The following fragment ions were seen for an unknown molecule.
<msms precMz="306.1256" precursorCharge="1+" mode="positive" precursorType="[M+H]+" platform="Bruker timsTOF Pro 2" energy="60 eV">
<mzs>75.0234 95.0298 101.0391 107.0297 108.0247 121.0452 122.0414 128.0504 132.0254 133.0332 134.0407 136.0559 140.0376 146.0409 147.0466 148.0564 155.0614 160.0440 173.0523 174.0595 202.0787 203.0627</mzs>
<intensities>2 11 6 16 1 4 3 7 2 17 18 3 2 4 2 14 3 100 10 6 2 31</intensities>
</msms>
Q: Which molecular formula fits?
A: C15H16FN3O3
Q: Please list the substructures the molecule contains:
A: ester; amide; methoxy; benzene ring; pyrazole; aryl fluoride
Q: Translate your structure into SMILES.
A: COC(=O)C(C)NC(=O)c1cc(C)n(-c2cccc(F)c2)n1
